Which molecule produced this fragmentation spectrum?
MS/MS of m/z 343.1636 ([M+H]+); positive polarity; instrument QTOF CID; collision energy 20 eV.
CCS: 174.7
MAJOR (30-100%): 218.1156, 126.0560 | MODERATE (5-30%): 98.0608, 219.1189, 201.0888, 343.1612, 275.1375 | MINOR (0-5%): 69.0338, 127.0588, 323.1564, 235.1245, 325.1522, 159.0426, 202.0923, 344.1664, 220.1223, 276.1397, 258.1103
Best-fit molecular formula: C17H21F3N2O2. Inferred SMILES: CC(C)(CNC(=O)CNC(=O)C1CC1)c1cccc(C(F)(F)F)c1.
